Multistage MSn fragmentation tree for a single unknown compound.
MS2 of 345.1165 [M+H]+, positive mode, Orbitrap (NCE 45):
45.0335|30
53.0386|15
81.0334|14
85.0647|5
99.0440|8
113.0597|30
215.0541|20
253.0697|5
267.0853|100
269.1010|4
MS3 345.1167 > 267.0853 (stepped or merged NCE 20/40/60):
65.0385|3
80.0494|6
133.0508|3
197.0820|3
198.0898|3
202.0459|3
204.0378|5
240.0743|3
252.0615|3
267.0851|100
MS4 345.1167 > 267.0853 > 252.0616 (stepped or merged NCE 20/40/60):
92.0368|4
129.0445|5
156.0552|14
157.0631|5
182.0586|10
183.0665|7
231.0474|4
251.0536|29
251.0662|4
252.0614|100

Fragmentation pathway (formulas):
C14H16F3N4O3+ -(C2H6O3)-> C12H10F3N4+ -(CH3)-> C11H7F3N4+
formula: C14H15F3N4O3
smiles: COCC1(C(=O)O)CCN(c2nccn3nc(C(F)(F)F)cc23)C1
